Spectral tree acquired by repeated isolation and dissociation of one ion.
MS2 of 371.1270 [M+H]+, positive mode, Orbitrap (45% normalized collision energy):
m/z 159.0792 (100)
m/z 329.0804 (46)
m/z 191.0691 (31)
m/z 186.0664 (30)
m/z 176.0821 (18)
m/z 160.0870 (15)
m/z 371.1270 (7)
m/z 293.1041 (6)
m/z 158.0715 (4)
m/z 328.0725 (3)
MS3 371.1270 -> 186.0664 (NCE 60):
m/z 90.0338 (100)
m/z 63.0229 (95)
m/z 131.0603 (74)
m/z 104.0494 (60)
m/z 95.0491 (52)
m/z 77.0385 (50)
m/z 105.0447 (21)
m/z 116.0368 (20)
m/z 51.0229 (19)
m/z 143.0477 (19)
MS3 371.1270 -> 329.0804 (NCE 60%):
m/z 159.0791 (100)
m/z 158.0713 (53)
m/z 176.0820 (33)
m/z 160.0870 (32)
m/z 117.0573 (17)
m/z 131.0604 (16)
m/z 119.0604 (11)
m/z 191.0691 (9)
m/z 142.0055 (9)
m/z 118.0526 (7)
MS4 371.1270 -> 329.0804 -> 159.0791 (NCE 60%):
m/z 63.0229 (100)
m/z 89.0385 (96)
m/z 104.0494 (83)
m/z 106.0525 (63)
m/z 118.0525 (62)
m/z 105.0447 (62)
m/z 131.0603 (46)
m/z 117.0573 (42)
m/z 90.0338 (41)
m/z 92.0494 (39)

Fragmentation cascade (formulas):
C19H20ClN4O2+ -(C9H12ClNO)-> C10H8N3O+
C19H20ClN4O2+ -(C3H6)-> C16H14ClN4O2+ -(C7H5ClNO2)-> C9H9N3+
formula: C19H19ClN4O2
smiles: CCCOc1ccc(NC(=O)c2cncc(-c3cnn(C)c3)c2)cc1Cl
